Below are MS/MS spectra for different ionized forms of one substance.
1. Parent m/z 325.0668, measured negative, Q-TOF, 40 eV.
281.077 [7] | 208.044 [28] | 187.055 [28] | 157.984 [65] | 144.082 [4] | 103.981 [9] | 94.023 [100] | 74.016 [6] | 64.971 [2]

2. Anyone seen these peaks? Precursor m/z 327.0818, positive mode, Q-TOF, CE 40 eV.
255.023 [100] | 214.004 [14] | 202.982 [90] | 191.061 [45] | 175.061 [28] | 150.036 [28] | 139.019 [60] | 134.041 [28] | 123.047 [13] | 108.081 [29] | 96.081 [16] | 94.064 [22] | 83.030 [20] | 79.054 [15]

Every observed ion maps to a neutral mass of 326.0741 from 325.0668 as [M-H]-, 326.0745 from 327.0818 as [M+H]+.
{"formula": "C14H15FN2O4S", "fragments": "from the [M+H]+ precursor, 255.023 C10H8FN2O3S+, 202.982 C7H4FO4S+, 139.019 C7H4FO2+, 108.081 C7H10N+, 94.064 C6H8N+", "smiles": "N(CCC#N)(CC1CC1)S(=O)(=O)c1ccc(C(=O)O)cc1F"}
